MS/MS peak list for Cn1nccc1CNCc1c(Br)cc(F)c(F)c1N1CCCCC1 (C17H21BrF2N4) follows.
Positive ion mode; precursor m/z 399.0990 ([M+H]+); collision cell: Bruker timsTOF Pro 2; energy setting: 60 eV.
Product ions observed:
peakList = [(95.061,0.07),(126.027,0.07),(153.039,1.00),(166.047,0.09),(180.062,0.11),(181.070,0.05),(219.957,0.05),(231.957,0.15),(233.973,0.10),(243.958,0.03),(259.989,0.06),(288.020,0.12)]
CCS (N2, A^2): 176.5
